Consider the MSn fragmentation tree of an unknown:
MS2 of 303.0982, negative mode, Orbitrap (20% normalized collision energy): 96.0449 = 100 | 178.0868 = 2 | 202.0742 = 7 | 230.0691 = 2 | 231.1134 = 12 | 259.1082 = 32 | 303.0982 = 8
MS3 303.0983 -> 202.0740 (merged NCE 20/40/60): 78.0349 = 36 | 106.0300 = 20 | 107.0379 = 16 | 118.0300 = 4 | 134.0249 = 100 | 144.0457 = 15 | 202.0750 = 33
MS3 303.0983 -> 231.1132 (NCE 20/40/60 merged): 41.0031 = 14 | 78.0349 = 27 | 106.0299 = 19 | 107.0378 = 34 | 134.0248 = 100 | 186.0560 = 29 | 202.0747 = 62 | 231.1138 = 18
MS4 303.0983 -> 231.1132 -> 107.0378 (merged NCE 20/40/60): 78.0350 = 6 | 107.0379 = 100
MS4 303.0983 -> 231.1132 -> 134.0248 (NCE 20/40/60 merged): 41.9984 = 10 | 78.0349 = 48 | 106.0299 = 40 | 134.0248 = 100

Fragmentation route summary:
C15H15N2O5- -(C4H5O3)-> C11H10N2O2-
C15H15N2O5- -(C2O3)-> C13H15N2O2- -(C7H10NO)-> C6H5NO-
C15H15N2O5- -(C2O3)-> C13H15N2O2- -(C6H11N)-> C7H4NO2-
PRECURSOR_TYPE:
[M-H]-
Best-fit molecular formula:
C15H16N2O5
Can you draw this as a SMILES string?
CCOc1ccc(NC(=O)CCc2ocnc2C(=O)O)cc1
